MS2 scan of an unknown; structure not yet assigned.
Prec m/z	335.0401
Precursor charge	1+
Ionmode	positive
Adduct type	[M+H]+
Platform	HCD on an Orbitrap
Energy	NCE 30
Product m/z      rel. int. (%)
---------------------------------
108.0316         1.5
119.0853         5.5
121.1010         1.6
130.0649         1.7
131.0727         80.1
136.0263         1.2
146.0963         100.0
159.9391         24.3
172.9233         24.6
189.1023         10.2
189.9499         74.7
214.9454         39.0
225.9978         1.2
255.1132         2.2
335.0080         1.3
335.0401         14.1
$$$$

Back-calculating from [M+H]+, 335.0401 - 1.0073 yields a neutral mass of 334.0328 Da.
Elemental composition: C15H15BrN2O2, +3.4 ppm, RDBE 9.
Product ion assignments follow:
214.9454 C6H4BrN2O2+, loss of C9H12
189.9499 C5H5BrNO2+, loss of C10H11N
189.1023 C11H13N2O+, loss of C4H3BrO
172.9233 C5H2BrO2+, loss of C10H14N2
159.9391 C4H3BrNO+, loss of C11H13NO
146.0963 C10H12N+, loss of C5H4BrNO2
131.0727 C9H9N+, loss of C6H7BrNO2
119.0853 C9H11+, loss of C6H5BrN2O2
Output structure Cc1cc(C)c(C=NNC(=O)c2ccc(Br)o2)c(C)c1, formula C15H15BrN2O2.
Other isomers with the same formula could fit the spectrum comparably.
